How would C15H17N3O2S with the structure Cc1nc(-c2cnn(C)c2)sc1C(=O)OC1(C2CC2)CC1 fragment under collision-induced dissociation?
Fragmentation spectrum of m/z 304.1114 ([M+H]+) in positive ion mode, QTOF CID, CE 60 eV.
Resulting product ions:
strong (>30%): 108.056 112.022 138.026 139.033 156.012 168.011 183.023 224.049 [C9H10N3O2S+]
medium (5-30%): 70.995 72.003 124.022 125.017 165.036 180.060 [C8H10N3S+] 182.015 209.026 [C8H7N3O2S+]
CCS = 175.6
